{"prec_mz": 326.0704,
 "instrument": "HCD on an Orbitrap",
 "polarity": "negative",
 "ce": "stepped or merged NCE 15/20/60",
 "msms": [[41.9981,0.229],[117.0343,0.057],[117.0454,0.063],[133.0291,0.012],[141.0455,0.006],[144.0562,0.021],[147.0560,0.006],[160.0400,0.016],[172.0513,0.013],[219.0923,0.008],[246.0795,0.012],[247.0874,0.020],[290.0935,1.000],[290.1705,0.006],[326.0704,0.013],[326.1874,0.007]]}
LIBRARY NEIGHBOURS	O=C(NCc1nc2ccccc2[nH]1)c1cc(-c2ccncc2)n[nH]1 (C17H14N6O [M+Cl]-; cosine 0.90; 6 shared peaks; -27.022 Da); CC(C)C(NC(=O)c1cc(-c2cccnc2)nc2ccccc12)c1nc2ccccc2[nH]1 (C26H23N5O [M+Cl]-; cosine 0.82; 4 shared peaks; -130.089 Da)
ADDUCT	[M+Cl]-
FORMULA	C17H13N3O2
NEUTRAL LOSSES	ClH (hydrogen chloride) to 290.0935
DIAGNOSTIC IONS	41.9981 = cyanate
SMILES	C(NC(=O)c1coc2ccccc12)c1nc2ccccc2[nH]1
